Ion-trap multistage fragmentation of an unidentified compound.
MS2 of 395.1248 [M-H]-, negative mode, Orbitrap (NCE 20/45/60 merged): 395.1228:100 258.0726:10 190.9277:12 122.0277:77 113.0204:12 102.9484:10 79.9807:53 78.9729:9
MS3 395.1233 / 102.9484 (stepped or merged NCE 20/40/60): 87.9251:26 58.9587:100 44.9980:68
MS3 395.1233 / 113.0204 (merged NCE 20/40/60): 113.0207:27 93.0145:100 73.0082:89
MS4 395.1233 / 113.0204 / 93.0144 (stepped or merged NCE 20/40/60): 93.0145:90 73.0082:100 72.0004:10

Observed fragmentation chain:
C19H21F2N2O3S-, minus C13H18N2O3S gives C6H3F2-, minus FH gives C6H2F-
What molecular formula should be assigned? C19H22F2N2O3S. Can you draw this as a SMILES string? CC(CNS(=O)(=O)C(C)C)c1ccc(NC(=O)c2cc(F)cc(F)c2)cc1.
